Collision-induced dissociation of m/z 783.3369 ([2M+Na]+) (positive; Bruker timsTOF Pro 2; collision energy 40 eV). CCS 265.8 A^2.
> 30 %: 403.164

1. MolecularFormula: C22H24N2O4
